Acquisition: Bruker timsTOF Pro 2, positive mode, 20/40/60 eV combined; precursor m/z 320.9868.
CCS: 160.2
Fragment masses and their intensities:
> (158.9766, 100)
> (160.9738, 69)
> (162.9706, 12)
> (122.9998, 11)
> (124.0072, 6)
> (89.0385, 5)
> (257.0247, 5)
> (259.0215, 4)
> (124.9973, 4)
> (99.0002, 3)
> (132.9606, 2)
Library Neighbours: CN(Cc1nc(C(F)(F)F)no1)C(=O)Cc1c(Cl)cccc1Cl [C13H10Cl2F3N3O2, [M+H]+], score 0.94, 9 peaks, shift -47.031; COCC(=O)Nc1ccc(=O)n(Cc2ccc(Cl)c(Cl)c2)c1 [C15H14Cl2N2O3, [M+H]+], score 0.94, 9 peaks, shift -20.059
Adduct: [M+H]+
Candidate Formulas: C12H5ClF4N2S (-0.9 ppm), C11H10Cl2N2O3S (+1.9 ppm), C12H7F3O3S2 (+2.0 ppm), C11H5N4O4PS (+8.2 ppm), C8H10ClFO8S (+8.2 ppm); 86 CHNOPSFCl formulas within 10 ppm
Formula: C11H10Cl2N2O3S
Fragments: 158.9766 C7H5Cl2+, 122.9998 C7H4Cl+, 89.0385 C7H5+
Groups: sulfone, benzene ring, aryl chloride
Smiles: c1cc(Cl)cc(Cl)c1CS(=O)(=O)Cc1nc(C)no1
Name: 5-{[(2,4-dichlorophenyl)methanesulfonyl]methyl}-3-methyl-1,2,4-oxadiazole
